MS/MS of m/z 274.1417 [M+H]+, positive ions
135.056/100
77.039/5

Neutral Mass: 273.1338
Formula: C12H15N7O
Fragments: 135.056 C7H7N2O+
Rdbe: 9
Smiles: O=C(c1cc2n(n1)CCC2)N1CCCC1c1nnn[nH]1
Name: 5-[(2S)-1-{4H,5H,6H-pyrrolo[1,2-b]pyrazole-2-carbonyl}pyrrolidin-2-yl]-1H-1,2,3,4-tetrazole
Instrument: Bruker timsTOF Pro 2
Collision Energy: 40 eV
Ccs: 160.1
